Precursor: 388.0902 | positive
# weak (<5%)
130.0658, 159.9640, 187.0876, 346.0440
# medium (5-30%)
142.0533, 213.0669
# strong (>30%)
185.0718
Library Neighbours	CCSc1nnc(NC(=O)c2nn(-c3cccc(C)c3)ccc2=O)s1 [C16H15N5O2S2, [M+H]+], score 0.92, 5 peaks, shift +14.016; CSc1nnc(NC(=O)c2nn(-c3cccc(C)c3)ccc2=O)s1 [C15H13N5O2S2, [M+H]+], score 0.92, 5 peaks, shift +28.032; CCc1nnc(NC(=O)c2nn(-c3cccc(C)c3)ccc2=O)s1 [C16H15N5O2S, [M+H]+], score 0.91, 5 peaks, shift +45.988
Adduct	[M+H]+
Neutral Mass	387.0824
Candidate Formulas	C11H23Cl2N7S2 (-1.1 ppm), C17H17N5O2S2 (+1.4 ppm), C16H21NO6S2 (+4.9 ppm); 170 CHNOPSFCl formulas within 10 ppm
Formula	C17H17N5O2S2
Precursor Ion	C17H18N5O2S2+
Fragments	213.0669 C12H9N2O2+, 185.0718 C11H9N2O+, 142.0533 C9H6N2+
Smiles	CCCSc1nnc(NC(=O)c2nn(-c3cccc(C)c3)ccc2=O)s1
Instrument	Bruker timsTOF Pro 2
Collision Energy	40 eV
Ccs	197.1
